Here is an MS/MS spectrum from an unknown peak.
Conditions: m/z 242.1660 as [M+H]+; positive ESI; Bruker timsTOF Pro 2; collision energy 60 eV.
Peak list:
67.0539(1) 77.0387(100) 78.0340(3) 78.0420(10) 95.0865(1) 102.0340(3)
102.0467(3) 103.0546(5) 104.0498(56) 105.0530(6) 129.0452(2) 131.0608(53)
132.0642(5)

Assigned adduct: [M+H]+. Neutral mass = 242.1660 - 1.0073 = 241.1587 Da.
There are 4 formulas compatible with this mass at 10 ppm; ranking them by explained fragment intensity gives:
C15H19N3 +3.4 ppm, 91%
C12H20FN3O -1.3 ppm, 43%
C14H24ClN -4.2 ppm, 0%
C9H21F2N3O2 -6.1 ppm, 0%
Note: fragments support C15H19N3 best. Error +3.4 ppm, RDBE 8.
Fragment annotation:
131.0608 C8H7N2+, loss of C7H13N
102.0340 C7H4N+, loss of C8H16N2
77.0387 C6H5+, loss of C9H15N3; phenyl
Formula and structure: C15H19N3; c1ccc2c(CN3CCCC3C3CC3)n[nH]c2c1
